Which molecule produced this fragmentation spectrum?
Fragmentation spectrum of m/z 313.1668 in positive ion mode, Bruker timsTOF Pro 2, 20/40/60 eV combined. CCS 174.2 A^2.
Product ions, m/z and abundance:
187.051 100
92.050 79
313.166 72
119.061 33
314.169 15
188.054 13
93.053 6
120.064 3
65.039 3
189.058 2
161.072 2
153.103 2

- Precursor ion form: [M+H]+
- Ion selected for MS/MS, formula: C17H21N4O2+
- Fragment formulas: 187.051 C10H7N2O2+, 119.061 C7H7N2+, 92.050 C6H6N+
- Fragment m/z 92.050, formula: C6H6N+
- Elemental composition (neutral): C17H20N4O2
- Predicted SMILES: Cc1ccc2ncc(C(=O)N3CCC4CCC(C3)N4)c(=O)n2c1
- Compound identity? 3-{3,9-diazabicyclo[4.2.1]nonane-3-carbonyl}-7-methyl-4H-pyrido[1,2-a]pyrimidin-4-one
